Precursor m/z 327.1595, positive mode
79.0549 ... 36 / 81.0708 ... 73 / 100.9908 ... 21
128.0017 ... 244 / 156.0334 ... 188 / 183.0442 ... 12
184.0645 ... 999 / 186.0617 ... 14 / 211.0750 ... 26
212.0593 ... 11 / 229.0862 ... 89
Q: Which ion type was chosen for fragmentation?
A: [M+H]+
Q: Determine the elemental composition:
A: C15H23ClN4O2
Q: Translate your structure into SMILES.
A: CCN(CC)c1ncc(Cl)c(C(=O)NC2CCC(O)CC2)n1
Q: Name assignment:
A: 5-chloro-2-(diethylamino)-N-(4-hydroxycyclohexyl)pyrimidine-4-carboxamide
Q: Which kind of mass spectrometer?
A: Bruker timsTOF Pro 2
Q: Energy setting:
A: 40 eV
Q: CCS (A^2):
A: 181.1
